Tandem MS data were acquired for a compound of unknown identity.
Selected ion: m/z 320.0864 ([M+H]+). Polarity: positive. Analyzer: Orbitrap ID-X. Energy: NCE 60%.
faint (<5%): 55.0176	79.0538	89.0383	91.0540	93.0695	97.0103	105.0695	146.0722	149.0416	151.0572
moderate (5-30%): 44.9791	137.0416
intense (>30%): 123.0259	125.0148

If [M+H]+ is correct, the neutral compound is 320.0864 - 1.0073 = 319.0791 Da.
Searched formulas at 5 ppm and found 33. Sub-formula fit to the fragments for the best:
C14H16ClF2NO3 +1.4 ppm, 58%
C9H14ClN7O4 -1.4 ppm, 74%
C16H18NO2PS -1.5 ppm, 100%
C17H18ClNOS -2.0 ppm, 100%
C10H15ClFN7S +2.8 ppm, 98%
The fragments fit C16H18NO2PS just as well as C17H18ClNOS, but the true formula is C17H18ClNOS (-2.0 ppm, RDBE 9).
Major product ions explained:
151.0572 C9H11S+, loss of C8H8ClNO
137.0416 C8H9S+, loss of C9H10ClNO
125.0148 C7H6Cl+, loss of C10H13NOS; chlorobenzyl
123.0259 C7H7S+, loss of C10H12ClNO
44.9791 CHS+, loss of C16H18ClNO
Solution: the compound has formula C17H18ClNOS and SMILES Cc1ccc(SCCC(=O)NCc2ccccc2Cl)cc1.
